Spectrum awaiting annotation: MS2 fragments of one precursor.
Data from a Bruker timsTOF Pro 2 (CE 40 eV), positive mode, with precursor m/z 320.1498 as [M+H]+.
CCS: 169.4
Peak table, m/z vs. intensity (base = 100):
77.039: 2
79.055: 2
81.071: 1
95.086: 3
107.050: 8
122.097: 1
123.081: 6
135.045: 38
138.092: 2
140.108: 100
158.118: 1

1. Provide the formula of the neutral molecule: C17H21NO5
2. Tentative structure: O=C(O)CCC1CCCCN1C(=O)C1COc2ccccc2O1
